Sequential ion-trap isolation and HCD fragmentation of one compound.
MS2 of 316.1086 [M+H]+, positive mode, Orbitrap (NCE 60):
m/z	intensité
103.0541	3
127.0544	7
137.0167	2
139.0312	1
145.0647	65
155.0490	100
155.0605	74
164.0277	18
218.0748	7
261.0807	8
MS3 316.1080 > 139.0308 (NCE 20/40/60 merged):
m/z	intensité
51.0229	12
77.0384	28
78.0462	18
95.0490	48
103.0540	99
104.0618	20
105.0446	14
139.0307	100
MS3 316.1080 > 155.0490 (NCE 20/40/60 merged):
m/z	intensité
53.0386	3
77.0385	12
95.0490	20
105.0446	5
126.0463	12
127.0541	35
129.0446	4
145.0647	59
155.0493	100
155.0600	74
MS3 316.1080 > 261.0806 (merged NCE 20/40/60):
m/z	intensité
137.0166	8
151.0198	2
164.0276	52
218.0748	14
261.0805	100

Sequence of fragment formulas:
C19H14N3O2+ -(C8H7N3O)-> C11H7O+
{"formula": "C19H13N3O2", "smiles": "O=C(Nc1nnc(-c2ccccc2)o1)c1ccc2ccccc2c1"}
